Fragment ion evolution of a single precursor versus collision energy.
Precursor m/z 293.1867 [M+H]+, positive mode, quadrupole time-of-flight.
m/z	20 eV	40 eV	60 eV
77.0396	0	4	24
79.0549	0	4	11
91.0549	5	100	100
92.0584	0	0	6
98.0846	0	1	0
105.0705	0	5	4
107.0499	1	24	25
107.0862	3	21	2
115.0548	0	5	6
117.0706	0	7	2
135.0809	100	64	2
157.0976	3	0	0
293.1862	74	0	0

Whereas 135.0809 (C9H11O+) is the most intense fragment under gentle conditions, 91.0549 (C7H7+) prevails under harsh ones.
What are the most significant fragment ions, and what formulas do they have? 135.0809 C9H11O+, 107.0862 C8H11+, 107.0499 C7H7O+, 91.0549 C7H7+, 79.0549 C6H7+, 77.0396 C6H5+
Anyone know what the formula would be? C16H24N2O3
Translate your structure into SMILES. CCOc1ccccc1CN1CCN(CC(=O)O)C(C)C1
